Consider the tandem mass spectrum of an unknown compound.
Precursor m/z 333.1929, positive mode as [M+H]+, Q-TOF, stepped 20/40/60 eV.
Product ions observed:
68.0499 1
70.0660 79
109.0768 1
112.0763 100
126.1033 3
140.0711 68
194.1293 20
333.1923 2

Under [M+H]+, neutral M equals 333.1929 - 1.0073 = 332.1856 Da.
For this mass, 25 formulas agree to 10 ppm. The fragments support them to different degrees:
C10H24N10OS +0.3 ppm, 100%
C14H25FN4O4 -1.1 ppm, 100%
C17H24N4O3 +2.4 ppm, 100%
C15H29N2O4P -2.6 ppm, 100%
Candidate C17H24N4O3 preferred (+2.4 ppm, RDBE 8); candidates such as C10H24N10OS achieve the same coverage only with more heteroatom kinds.
Working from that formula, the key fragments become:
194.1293 C10H16N3O+, loss of C7H9NO2
140.0711 C7H10NO2+, loss of C10H15N3O
126.1033 C6H12N3+, loss of C11H13NO3
112.0763 C6H10NO+, loss of C11H15N3O2
70.0660 C4H8N+, loss of C13H17N3O3; pyrrolinium (proline/pyrrolidine immonium)
For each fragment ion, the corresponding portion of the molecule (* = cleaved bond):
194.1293 *N1CCC(c2noc(C3CC3)n2)CC1
140.0711 *C(=O)C1CCCN1C(C)=O
112.0763 *C1CCCN1C(C)=O
70.0660 *C1CCCN1*
Identification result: 1-[(2S)-2-[4-(5-cyclopropyl-1,2,4-oxadiazol-3-yl)piperidine-1-carbonyl]pyrrolidin-1-yl]ethan-1-one (C17H24N4O3) with SMILES CC(=O)N1CCCC1C(=O)N1CCC(c2noc(C3CC3)n2)CC1.
